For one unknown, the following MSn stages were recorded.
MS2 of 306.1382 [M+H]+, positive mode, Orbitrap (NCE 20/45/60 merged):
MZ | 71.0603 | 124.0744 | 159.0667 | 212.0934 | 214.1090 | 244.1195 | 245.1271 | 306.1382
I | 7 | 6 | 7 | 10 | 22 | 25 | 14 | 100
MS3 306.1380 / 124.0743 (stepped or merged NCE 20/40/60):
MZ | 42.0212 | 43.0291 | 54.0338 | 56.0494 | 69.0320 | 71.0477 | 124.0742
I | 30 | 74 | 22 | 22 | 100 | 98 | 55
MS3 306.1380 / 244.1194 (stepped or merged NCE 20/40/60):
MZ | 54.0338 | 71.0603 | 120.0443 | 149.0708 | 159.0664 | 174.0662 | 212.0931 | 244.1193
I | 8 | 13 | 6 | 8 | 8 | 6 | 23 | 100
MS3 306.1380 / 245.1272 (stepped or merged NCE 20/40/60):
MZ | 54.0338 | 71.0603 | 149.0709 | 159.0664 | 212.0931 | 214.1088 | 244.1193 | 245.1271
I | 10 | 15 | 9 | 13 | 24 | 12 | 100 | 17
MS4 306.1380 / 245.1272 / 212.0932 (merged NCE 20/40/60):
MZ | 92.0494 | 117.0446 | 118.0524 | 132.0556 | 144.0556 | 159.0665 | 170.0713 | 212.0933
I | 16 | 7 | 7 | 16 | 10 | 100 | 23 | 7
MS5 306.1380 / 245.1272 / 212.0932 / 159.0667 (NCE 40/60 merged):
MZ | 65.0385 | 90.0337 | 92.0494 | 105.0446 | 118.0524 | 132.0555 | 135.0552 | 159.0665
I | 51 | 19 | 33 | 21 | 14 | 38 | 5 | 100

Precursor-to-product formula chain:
C14H20N5OS+, minus C9H12NOS gives C5H8N4+
C14H20N5OS+, minus C2H6S gives C12H14N5O+
C14H20N5OS+, minus C2H5S gives C12H15N5O+, minus CH5O gives C11H10N5+, minus C3H3N gives C8H7N4+
formula	C14H19N5OS
smiles	n1c(N)nc(Nc2ccccc2OC)nc1C(C)SCC
